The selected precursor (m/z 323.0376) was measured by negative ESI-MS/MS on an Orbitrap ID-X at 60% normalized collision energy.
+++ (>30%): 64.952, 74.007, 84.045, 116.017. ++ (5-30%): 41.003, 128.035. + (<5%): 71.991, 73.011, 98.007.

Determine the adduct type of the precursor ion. [M-H]-
Loss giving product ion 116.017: C6H9NO5S
Molecular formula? C10H16N2O6S2
What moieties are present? carboxylic acid; amide
Which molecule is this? N,N'-Diacetyl-L-cystine
Putative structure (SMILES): CC(=O)NC(CSSCC(NC(C)=O)C(=O)O)C(=O)O
